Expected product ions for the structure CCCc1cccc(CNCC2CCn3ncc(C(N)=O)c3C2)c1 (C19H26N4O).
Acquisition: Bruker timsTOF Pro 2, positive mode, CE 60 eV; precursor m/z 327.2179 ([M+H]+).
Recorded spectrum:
105.0704, 100
91.0545, 45
133.1018, 44
103.0547, 21
77.0392, 16
79.0546, 16
161.0711, 15
104.0624, 13
117.0709, 6
106.0662, 4
115.0554, 4
118.0788, 4
